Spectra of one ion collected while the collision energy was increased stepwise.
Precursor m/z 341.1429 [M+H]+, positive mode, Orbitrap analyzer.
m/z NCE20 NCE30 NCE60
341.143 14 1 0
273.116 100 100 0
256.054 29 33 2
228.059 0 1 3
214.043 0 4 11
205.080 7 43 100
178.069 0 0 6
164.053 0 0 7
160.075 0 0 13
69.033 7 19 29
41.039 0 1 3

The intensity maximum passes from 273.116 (C14H17N4S+) at low energy to 205.080 (C11H13N2S+) at high energy.
{"fragments": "273.116 C14H17N4S+, 205.080 C11H13N2S+, 69.033 C4H5O+", "formula": "C18H20N4OS", "smiles": "Cc1cc(C)c2nc(N(CCn3cccn3)C(=O)C3CC3)sc2c1"}
